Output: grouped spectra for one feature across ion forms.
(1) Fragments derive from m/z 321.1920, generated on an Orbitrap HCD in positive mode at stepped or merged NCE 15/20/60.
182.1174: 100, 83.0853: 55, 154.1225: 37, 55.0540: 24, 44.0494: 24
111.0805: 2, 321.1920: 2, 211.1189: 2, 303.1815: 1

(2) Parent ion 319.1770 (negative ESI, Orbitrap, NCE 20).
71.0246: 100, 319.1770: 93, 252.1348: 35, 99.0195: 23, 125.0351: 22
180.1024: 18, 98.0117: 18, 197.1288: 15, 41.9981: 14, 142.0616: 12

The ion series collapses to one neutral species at 320.1847 from 321.1920 as [M+H]+, 320.1843 from 319.1770 as [M-H]-.
{"formula": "C16H24N4O3", "fragments": "from the [M-H]- precursor, 197.1288 C10H17N2O2-, 180.1024 C10H14NO2-, 125.0351 C5H5N2O2-, 71.0246 C2H3N2O-, 41.9981 CNO-", "smiles": "CC(NC(=O)C1CCCCC1)C(=O)NCc1nc(C2CC2)no1"}
